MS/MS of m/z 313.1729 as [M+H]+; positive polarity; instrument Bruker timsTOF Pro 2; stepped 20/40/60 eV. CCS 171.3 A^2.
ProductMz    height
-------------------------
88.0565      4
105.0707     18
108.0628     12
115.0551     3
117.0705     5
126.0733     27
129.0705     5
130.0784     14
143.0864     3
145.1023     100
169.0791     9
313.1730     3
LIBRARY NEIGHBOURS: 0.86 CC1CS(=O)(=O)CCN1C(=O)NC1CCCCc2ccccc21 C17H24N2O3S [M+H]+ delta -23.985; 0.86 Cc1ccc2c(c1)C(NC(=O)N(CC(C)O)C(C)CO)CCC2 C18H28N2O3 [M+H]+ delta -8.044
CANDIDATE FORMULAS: C16H22F2N2O2 (+2.2 ppm), C10H25ClN6O3 (-6.5 ppm), C18H29ClS (-7.1 ppm); 26 CHNOPSFCl formulas within 10 ppm
FORMULA: C16H22F2N2O2
FRAGMENTS: 169.0791 C5H11F2N2O2+; 126.0733 C4H10F2NO+; 108.0628 C4H8F2N+; 88.0565 C4H7FN+
GROUPS: alcohol; urea; benzene ring
SMILES: Cc1ccc2c(c1)C(NC(=O)N(CCO)CC(F)F)CCC2
